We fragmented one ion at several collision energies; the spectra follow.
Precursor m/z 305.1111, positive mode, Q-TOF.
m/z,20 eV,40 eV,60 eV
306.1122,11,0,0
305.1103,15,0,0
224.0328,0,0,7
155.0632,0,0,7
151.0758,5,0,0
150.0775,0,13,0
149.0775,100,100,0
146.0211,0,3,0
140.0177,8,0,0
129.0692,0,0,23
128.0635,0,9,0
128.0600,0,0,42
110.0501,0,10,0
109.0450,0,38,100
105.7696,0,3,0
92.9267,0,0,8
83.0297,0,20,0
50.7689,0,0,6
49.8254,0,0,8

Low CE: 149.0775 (C10H10F+) most intense. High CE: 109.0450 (C7H6F+) most intense.
Identify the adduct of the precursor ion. [M+H]+
Fragment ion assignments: 149.0775 C10H10F+; 129.0692 C10H9+; 109.0450 C7H6F+
Empirical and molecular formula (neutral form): C16H17FN2OS
Structure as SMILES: Cc1nc(CC(=O)NC(c2ccc(F)cc2)C2CC2)cs1
Q: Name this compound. N-[cyclopropyl(4-fluorophenyl)methyl]-2-(2-methyl-1,3-thiazol-4-yl)acetamide
